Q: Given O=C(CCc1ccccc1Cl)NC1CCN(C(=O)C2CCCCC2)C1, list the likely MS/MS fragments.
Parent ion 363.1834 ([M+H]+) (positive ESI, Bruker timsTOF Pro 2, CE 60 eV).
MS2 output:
68.050:3.4% C4H6N+
70.066:49.1% C4H8N+
77.039:6.4% C6H5+
83.086:58.7% C6H11+
87.092:41.2% C4H11N2+
103.055:47.6% C8H7+
125.016:24.5% C7H6Cl+
139.031:100.0% C8H8Cl+
